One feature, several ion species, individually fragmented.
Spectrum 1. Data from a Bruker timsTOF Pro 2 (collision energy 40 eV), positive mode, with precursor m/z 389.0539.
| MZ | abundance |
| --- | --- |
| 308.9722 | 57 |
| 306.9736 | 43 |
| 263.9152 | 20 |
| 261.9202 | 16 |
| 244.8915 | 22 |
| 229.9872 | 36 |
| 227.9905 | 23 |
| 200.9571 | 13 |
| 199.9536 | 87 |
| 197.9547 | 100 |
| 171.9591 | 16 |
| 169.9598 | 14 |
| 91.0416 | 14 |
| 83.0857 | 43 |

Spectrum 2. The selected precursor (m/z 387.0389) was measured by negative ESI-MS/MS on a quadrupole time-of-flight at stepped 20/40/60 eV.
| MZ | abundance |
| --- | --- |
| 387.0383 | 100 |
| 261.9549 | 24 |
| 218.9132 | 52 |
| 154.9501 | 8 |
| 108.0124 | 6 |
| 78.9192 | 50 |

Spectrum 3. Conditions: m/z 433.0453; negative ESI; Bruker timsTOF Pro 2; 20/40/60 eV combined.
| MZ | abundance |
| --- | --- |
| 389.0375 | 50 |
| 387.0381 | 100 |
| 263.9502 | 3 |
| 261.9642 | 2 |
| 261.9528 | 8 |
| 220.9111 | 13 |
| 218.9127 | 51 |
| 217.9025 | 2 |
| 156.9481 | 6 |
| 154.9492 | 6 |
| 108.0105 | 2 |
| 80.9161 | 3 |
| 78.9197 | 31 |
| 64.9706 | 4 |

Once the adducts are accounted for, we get 388.0466 from 389.0539 as [M+H]+; 388.0462 from 387.0389 as [M-H]-; 388.0471 from 433.0453 as [M+HCOO]-.
Neutral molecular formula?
C15H21BrN2O3S
Dominant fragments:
from the [M+HCOO]- precursor, 387.0381 C15H20BrN2O3S-, 261.9528 C8H9BrNO2S-, 218.9127 C6H4BrO2S-, 154.9492 C6H4Br-, 78.9197 Br-
Annotation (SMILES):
CN(C)S(=O)(=O)c1cc(C(=O)NC2CCCCC2)ccc1Br
Exam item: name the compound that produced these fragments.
4-bromo-N-cyclohexyl-3-(dimethylsulfamoyl)benzamide
